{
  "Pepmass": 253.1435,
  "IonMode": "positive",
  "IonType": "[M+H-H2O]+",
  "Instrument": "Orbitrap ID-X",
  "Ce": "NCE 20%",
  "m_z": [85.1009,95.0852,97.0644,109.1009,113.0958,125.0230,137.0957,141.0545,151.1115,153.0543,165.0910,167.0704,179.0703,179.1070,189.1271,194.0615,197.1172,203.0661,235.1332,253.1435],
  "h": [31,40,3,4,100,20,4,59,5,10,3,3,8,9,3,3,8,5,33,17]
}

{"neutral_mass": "270.1467", "formula": "C14H22O5", "class": "Pyrans / Pyranones and derivatives", "groups": "alcohol", "smiles": "Cc1c(O)cc(CC(O)C(C)C(O)C(C)C)oc1=O"}
